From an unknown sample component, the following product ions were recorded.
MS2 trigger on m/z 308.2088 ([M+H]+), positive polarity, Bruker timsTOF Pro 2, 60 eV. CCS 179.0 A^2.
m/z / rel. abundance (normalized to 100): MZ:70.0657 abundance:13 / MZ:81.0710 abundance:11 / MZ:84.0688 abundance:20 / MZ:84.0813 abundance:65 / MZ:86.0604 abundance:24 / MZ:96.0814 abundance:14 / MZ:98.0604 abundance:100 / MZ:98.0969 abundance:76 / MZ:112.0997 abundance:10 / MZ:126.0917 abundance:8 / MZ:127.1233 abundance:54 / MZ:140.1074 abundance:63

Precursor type [M+H]+; M(neutral) = 308.2088 - 1.0073 = 307.2015 Da.
Candidate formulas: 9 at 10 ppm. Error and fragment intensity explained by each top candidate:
C12H26FN5O3 -1.4 ppm, 98%
C15H25N5O2 +2.3 ppm, 98%
C13H30N3O3P -3.1 ppm, 98%
C14H30ClN3O2 -3.7 ppm, 57%
C12H29N5O2S -8.7 ppm, 98%
Equal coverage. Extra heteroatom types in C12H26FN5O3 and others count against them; C15H25N5O2 stands (+2.3 ppm, RDBE 6).
Major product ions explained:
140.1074 C8H14NO+, loss of C7H12N4O
127.1233 C7H15N2+, loss of C8H11N3O2
98.0969 C6H12N+, loss of C9H14N4O2
98.0604 C5H8NO+, loss of C10H18N4O
84.0813 C5H10N+, loss of C10H16N4O2
With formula C15H25N5O2, the structure that explains the spectrum is CC(=O)N1CCN(Cc2nnc(N3CCCC3)o2)CC1(C)C.
